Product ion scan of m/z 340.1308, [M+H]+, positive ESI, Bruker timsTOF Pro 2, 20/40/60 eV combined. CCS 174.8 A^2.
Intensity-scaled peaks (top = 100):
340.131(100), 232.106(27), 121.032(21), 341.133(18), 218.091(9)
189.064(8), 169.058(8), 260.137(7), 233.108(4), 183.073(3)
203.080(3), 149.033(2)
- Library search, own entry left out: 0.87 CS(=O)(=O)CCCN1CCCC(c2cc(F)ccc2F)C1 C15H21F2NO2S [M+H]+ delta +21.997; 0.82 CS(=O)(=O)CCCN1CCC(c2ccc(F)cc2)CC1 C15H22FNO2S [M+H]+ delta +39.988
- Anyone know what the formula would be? C13H20F3N3O2S
- rdbe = 4
- Proposed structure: CS(=O)(=O)CCCN1CCCC(c2cc(C(F)(F)F)[nH]n2)C1
